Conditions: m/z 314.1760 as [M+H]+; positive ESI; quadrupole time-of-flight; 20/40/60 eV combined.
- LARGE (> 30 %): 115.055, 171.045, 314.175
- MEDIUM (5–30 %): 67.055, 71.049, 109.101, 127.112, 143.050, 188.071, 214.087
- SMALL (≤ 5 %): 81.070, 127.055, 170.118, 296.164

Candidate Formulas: C19H23NO3 (+3.0 ppm), C13H25F2NO5 (-4.3 ppm), C14H24ClN5O (+5.7 ppm); 26 CHNOPSFCl formulas within 10 ppm
Formula: C19H23NO3
Precursor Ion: C19H24NO3+
Rdbe: 9
Smiles: CC(CCC1CCCO1)NC(=O)c1occc1-c1ccccc1
